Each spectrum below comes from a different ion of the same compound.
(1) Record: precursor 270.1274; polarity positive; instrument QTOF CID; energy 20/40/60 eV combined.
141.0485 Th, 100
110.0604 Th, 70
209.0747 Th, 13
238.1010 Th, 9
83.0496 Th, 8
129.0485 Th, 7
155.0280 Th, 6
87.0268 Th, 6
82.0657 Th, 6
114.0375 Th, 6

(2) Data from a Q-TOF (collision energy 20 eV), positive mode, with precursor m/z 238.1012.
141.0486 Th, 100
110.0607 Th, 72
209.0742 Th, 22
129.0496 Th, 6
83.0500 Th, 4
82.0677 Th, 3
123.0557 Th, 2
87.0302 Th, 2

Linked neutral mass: 269.1201 from 270.1274 as [M+H]+; 269.1201 from 238.1012 as [M+H-CH3OH]+
Question: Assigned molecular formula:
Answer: C12H19N3O2S
Question: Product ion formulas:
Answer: from the [M+H-CH3OH]+ precursor, 209.0742 C10H13N2OS+, 141.0486 C6H9N2S+, 129.0496 C5H9N2S+, 110.0607 C6H8NO+, 83.0500 C5H7O+
Question: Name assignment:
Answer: N-(4,5-dimethyl-1,3-thiazol-2-yl)-4-methoxypiperidine-4-carboxamide
Question: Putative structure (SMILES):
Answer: COC1(C(=O)Nc2nc(C)c(C)s2)CCNCC1
